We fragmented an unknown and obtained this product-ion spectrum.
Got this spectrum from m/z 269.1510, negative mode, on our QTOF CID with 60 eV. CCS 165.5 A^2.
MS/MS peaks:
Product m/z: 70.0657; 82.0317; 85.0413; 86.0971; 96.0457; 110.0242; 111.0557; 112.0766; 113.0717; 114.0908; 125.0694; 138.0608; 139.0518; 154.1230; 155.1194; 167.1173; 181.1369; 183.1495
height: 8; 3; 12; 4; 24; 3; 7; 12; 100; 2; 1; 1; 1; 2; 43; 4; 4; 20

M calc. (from [M-H]-): 269.1510 + 1.0073 = 270.1583 Da
Q: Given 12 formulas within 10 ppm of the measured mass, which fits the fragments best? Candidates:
C13H22N2O4 +1.2 ppm, 96%
C11H24F2N2OS +2.0 ppm, 84%
C14H18N6 -3.8 ppm, 19%
C7H23N6O3P +5.0 ppm, 66%
C11H19FN6O -8.0 ppm, 95%
Top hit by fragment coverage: C13H22N2O4 [+1.2 ppm, RDBE 4]
Fragments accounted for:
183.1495 C10H19N2O-, loss of C3H2O3
155.1194 C8H15N2O-, loss of C5H6O3
113.0717 C5H9N2O-, loss of C8H12O3
112.0766 C6H10NO-, loss of C7H11NO3
96.0457 C5H6NO-, loss of C8H15NO3
The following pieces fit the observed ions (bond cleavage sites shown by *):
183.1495 *CCC(C)(C)NC(=O)C1CCCN1*
155.1194 *N1CCCC1C(=O)NC(*)(C)C
113.0717 *NC(=O)C1CCCN1*
112.0766 *C1CCCN1C(C)=O
Conclusion: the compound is CC(=O)N1CCCC1C(=O)NC(C)(C)CCC(=O)O, formula C13H22N2O4.
